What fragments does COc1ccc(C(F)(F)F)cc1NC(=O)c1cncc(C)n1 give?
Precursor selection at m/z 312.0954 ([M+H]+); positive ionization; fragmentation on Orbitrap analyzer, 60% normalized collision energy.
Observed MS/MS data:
	66.033  48
	71.049  12
	93.044  12 (C5H5N2+)
	94.052  4 (C5H6N2+)
	110.059  6
	111.055  100
	138.994  9
	150.024  4
	198.036  4 (C9H6F2NO2+)
